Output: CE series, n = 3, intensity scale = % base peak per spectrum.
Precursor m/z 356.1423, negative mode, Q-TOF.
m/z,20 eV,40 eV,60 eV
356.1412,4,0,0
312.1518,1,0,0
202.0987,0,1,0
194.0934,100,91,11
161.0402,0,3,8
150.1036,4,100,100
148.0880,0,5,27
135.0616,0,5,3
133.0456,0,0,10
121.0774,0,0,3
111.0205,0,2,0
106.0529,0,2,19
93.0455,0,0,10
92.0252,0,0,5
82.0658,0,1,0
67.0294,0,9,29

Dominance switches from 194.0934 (C9H12N3O2-) to 150.1036 (C8H12N3-) across the collision energy range.
Precursor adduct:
[M-H]-
Main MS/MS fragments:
194.0934 C9H12N3O2-; 150.1036 C8H12N3-; 148.0880 C8H10N3-; 133.0456 C9H6F-; 67.0294 C3H3N2-
Formula:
C19H20FN3O3
Tentative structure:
c1(C=CCC(=O)N2CCCCC2c2[nH]ncc2C(=O)O)ccc(F)cc1
